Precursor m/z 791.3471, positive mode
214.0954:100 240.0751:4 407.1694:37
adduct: [2M+Na]+
neutral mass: 384.1798
formula: C20H24N4O4
fragments: 407.1694 C20H24N4NaO4+, 240.0751 C11H11N3NaO2+, 214.0954 C10H13N3NaO+
smiles: CCc1[nH]c(C(=O)Nc2cccc(N3CCCNC3=O)c2)c(C)c1C(=O)OC
name: methyl 2-ethyl-4-methyl-5-{[3-(2-oxo-1,3-diazinan-1-yl)phenyl]carbamoyl}-1H-pyrrole-3-carboxylate
instrument: Bruker timsTOF Pro 2
collision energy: 60 eV
ccs: 278.7
